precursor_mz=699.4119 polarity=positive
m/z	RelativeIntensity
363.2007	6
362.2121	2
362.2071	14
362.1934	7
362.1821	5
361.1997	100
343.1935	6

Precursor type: [2M+Na]+
Formula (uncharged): C20H26N4O
Instrument: Bruker timsTOF Pro 2
Which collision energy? 60 eV
Collision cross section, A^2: 287.7
